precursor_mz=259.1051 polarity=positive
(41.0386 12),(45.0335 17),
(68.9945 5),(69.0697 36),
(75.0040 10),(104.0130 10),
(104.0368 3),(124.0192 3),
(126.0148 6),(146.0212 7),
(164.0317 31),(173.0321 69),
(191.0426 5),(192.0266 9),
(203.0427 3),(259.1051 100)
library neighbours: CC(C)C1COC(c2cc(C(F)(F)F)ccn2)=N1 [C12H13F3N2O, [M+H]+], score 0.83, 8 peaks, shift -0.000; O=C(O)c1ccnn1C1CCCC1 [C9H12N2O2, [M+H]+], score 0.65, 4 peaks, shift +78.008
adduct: [M+H]+
neutral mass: 258.0980
formula: C12H13F3N2O
fragments: 173.0321 C7H4F3N2+, 69.0697 C5H9+, 45.0335 C2H5O+
smiles: CC(C)C1COC(c2ccc(C(F)(F)F)cn2)=N1
instrument: Orbitrap ID-X, MSn scans merged into one pseudo-MS2
collision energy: merged NCE 20/30/40/60
